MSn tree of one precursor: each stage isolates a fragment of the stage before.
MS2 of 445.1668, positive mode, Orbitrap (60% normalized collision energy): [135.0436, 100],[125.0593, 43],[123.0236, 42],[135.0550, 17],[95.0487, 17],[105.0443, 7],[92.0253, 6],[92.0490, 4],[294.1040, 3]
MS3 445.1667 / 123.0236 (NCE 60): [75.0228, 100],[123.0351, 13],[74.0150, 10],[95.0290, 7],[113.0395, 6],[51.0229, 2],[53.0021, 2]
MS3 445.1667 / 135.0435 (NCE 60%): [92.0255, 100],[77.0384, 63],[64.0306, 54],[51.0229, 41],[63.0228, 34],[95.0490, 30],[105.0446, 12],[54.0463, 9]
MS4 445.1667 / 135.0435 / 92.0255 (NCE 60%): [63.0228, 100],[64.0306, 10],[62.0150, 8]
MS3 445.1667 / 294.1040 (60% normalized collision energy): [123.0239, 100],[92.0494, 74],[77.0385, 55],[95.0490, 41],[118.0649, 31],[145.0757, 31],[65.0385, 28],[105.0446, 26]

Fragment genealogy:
C25H22FN4O3+, minus C17H15FN4O gives C8H7O2+, minus C2H3O gives C6H4O+
C25H22FN4O3+, minus C8H9NO2 gives C17H13FN3O+
adduct: [M+H]+
formula: C25H21FN4O3
smiles: Cc1[nH]n(-c2ccccc2)c(=O)c1C(=NNC(=O)c1cccc(OC)c1)c1ccccc1F
